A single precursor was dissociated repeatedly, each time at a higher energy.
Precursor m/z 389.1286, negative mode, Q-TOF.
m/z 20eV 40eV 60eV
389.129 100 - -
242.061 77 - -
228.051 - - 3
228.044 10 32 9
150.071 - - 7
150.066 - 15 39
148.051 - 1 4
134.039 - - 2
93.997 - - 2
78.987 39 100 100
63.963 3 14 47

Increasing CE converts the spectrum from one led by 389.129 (C18H21N4O4S-) to one led by 78.987 (CH3O2S-).
Name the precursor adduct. [M-H]-
Which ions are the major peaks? 242.061 C9H12N3O3S-, 228.044 C8H10N3O3S-, 150.066 C7H8N3O-, 78.987 CH3O2S-, 63.963 O2S-
Deduce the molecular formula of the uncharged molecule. C18H22N4O4S
Predicted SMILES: Cc1ccccc1CNC(=O)Cn1cnc2c(c1=O)CCN(S(C)(=O)=O)C2
